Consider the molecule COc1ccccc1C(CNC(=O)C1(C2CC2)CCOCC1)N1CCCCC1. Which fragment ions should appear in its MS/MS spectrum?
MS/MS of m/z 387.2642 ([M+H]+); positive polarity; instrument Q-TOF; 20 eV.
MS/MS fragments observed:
{"peaks": [[125.0967,13,"C8H13O+"],[150.0920,8,"C9H12NO+"],[302.1758,100,"C18H24NO3+"],[387.2648,70,"C23H35N2O3+"]]}
Ion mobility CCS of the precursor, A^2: 196.6
